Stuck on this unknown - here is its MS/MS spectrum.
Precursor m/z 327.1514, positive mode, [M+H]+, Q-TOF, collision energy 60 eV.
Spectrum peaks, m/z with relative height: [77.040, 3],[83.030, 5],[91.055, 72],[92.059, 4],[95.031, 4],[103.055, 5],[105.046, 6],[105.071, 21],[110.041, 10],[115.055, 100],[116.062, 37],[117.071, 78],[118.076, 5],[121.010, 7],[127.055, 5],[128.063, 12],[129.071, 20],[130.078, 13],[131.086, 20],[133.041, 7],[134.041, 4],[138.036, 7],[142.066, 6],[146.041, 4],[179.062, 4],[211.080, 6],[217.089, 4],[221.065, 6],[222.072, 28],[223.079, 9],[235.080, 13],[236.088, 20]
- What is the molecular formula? C19H19FN2O2
- Structure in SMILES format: Cc1ccccc1C1(C(=O)Nc2ccc(F)c(C(N)=O)c2)CCC1
